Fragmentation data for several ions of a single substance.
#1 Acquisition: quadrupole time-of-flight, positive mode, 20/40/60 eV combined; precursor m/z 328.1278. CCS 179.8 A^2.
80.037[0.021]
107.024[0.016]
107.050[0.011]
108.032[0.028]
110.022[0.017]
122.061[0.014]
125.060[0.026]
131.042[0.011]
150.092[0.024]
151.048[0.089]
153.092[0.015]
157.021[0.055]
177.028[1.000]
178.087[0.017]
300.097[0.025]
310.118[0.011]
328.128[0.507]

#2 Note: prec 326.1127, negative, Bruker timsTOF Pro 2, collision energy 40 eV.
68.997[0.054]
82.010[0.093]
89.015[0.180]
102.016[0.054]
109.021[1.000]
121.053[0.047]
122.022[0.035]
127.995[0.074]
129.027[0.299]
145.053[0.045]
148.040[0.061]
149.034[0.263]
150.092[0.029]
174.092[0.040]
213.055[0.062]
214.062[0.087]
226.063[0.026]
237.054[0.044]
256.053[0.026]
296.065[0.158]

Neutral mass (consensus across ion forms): 327.1205 from 328.1278 as [M+H]+; 327.1200 from 326.1127 as [M-H]-
Candidate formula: C15H16F3N3O2. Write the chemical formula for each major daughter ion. from the [M+H]+ precursor, 177.028 C6H4F3N2O+, 157.021 C6H3F2N2O+, 151.048 C5H6F3N2+. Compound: N-(3-ethoxy-4-methylphenyl)-1-(2,2,2-trifluoroethyl)-1H-pyrazole-4-carboxamide. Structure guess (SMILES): CCOc1cc(NC(=O)c2cnn(CC(F)(F)F)c2)ccc1C.
